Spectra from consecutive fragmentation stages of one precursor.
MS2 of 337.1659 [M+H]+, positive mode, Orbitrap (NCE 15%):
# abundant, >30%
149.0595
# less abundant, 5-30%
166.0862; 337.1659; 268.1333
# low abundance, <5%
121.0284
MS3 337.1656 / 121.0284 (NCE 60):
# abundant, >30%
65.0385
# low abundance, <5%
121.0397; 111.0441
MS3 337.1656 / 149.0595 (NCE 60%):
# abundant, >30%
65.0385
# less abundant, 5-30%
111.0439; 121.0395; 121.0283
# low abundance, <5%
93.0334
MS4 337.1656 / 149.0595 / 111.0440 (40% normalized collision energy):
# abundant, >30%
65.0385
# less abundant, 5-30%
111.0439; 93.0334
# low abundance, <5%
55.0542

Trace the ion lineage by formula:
C19H21N4O2+, minus C12H16N4 gives C7H5O2+
C19H21N4O2+, minus C10H12N4 gives C9H9O2+, minus C3H2 gives C6H7O2+
FORMULA: C19H20N4O2
SMILES: CCOc1ccc(C(=O)NC(Cn2nccn2)c2ccccc2)cc1
